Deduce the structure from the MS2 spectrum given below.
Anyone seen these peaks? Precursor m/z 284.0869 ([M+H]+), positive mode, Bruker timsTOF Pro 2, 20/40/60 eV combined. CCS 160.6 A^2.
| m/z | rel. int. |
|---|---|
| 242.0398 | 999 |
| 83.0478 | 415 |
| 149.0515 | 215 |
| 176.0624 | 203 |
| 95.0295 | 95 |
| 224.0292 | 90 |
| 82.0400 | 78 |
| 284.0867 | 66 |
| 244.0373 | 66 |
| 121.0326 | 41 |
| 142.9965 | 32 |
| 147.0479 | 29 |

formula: C12H14FN3O2S
smiles: CC(C)n1nccc1NS(=O)(=O)c1cccc(F)c1
